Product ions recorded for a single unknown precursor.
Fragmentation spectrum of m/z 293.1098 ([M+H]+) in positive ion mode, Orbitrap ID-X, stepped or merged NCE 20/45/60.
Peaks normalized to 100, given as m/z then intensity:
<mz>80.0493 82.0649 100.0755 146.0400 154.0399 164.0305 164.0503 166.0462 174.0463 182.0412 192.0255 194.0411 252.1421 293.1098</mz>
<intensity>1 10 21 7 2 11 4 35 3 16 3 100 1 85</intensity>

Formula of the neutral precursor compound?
C15H14F2N2O2
Write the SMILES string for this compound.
O=C(c1cnc2c(F)ccc(F)c2c1)N1CCCC(O)C1
